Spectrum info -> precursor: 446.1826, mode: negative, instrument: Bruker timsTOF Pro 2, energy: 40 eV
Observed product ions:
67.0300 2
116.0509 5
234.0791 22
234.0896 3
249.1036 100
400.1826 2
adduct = [M+HCOO]-
formula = C23H23N5O2
groups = amide, methoxy, benzene ring, imidazole, pyrazole
smiles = COc1ccc(-c2nn(-c3ccccc3)cc2C(=O)NCCCn2ccnc2)cc1
name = N-[3-(1H-imidazol-1-yl)propyl]-3-(4-methoxyphenyl)-1-phenyl-1H-pyrazole-4-carboxamide
